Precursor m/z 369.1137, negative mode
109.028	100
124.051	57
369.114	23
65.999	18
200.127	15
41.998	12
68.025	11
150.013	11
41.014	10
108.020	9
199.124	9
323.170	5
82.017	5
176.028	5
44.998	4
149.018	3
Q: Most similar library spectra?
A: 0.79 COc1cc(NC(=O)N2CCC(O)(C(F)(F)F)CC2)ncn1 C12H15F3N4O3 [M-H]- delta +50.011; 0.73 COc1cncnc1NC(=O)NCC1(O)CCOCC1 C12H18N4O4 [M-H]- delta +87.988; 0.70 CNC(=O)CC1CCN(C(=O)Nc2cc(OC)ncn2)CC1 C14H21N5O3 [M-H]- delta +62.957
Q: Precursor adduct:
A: [M-H]-
Q: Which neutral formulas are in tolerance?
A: C17H18N6O2S (-0.6 ppm), C21H19FO5 (-1.8 ppm), C10H21F3N2O9 (+2.9 ppm), C19H19ClN4O2 (+3.6 ppm), C12H13F3N10O (-4.4 ppm); 59 CHNOPSFCl formulas within 5 ppm
Q: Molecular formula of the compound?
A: C17H18N6O2S
Q: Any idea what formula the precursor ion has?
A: C17H17N6O2S-
Q: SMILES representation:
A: C1C(C(=O)Nc2cc(OC)ncn2)CCCN1c1ncnc2sccc12
Q: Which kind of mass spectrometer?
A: Orbitrap ID-X, MSn scans merged into one pseudo-MS2
Q: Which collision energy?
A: NCE 20/30/40/60 merged
